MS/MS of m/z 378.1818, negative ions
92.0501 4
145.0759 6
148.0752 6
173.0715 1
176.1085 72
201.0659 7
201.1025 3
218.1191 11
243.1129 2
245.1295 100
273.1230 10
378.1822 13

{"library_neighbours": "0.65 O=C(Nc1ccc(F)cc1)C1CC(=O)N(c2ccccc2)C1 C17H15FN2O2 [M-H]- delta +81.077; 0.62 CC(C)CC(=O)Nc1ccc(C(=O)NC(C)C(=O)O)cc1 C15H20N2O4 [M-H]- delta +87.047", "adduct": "[M-H]-", "formula": "C22H25N3O3", "groups": "amide, lactam, benzene ring", "smiles": "CCN(CC)C(=O)c1ccc(C(=O)NC2CCN(c3ccccc3)C2=O)cc1", "instrument": "Bruker timsTOF Pro 2", "collision_energy": "40 eV", "ccs": "207.5"}
